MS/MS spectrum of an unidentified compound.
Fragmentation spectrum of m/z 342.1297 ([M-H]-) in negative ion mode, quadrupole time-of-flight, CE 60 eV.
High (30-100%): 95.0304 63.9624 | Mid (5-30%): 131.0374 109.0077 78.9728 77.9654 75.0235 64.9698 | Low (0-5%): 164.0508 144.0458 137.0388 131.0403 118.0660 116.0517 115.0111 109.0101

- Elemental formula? C15H22FN3O3S
- SMILES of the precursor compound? CCN(C)S(=O)(=O)NC1CCN(C(=O)c2ccccc2F)CC1
